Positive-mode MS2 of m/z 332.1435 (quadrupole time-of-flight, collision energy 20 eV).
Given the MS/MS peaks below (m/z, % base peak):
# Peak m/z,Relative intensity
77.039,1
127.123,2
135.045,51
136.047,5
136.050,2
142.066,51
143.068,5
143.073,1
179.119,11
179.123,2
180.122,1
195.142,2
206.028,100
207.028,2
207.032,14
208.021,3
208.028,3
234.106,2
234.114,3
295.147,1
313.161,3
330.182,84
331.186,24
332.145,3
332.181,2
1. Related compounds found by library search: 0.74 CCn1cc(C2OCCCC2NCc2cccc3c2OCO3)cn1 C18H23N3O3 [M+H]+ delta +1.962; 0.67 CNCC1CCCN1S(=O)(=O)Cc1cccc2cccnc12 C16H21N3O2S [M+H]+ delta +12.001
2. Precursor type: [M+H]+
3. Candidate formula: C17H21N3O2S
4. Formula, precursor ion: C17H22N3O2S+
5. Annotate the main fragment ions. 206.028 C10H8NO2S+; 142.066 C10H8N+
6. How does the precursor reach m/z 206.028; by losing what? C7H14N2
7. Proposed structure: O=S(=O)(Cc1cccc2cccnc12)N1CCN2CCCC2C1
